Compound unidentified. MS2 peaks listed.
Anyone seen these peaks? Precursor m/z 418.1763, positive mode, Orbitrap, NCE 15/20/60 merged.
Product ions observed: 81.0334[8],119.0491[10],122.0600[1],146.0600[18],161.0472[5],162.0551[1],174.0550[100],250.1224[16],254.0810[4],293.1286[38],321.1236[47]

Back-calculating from [M+H]+, 418.1763 - 1.0073 yields a neutral mass of 417.1690 Da.
68 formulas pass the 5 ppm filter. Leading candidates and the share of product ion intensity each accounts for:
C24H23N3O4 +0.4 ppm, 100%
C17H23N9O2S -1.2 ppm, 98%
C14H21F2N9O4 +1.4 ppm, 100%
C19H24ClN7O2 +2.5 ppm, 100%
C18H24N7O3P +2.9 ppm, 100%
Candidate C24H23N3O4 preferred (+0.4 ppm, RDBE 15); candidates such as C14H21F2N9O4 achieve the same coverage only with more heteroatom kinds.
Consistent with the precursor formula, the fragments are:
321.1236 C19H17N2O3+, loss of C5H7NO
293.1286 C18H17N2O2+, loss of C6H7NO2
254.0810 C15H12NO3+, loss of C9H12N2O
174.0550 C10H8NO2+, loss of C14H16N2O2
161.0472 C9H7NO2+, loss of C15H17N2O2
146.0600 C9H8NO+, loss of C15H16N2O3
81.0334 C5H5O+, loss of C19H19N3O3
Proposed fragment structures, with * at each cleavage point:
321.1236 *C(=O)C(Cc1ccccc1)NC(=O)c1cc2ccc(OC)cc2[nH]1
293.1286 *C(Cc1ccccc1)NC(=O)c1cc2ccc(OC)cc2[nH]1
174.0550 *C(=O)c1cc2ccc(OC)cc2[nH]1
161.0472 *Oc1ccc2cc(C(*)=O)[nH]c2c1
Formula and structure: C24H23N3O4; COc1ccc2cc(C(=O)NC(Cc3ccccc3)C(=O)NCc3ccco3)[nH]c2c1
Configuration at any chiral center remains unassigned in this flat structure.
